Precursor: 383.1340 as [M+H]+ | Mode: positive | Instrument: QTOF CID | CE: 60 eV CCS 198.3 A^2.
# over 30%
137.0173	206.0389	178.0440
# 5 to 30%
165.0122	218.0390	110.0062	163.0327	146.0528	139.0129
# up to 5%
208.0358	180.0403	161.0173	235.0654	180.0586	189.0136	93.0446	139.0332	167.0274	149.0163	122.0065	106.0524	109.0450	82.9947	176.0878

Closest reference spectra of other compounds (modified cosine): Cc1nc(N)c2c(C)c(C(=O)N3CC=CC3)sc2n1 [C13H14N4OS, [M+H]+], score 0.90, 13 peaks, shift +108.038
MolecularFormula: C20H19FN4OS
Precursor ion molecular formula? C20H20FN4OS+
Main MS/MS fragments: 218.0390 C10H8N3OS+, 206.0389 C9H8N3OS+, 163.0327 C8H7N2S+, 161.0173 C8H5N2S+, 146.0528 C10H7F+
Which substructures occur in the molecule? amide, benzene ring, thiophene, pyrimidine, aryl fluoride
Predicted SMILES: Cc1nc(N)c2c(C)c(C(=O)N3CC=C(c4ccccc4F)CC3)sc2n1
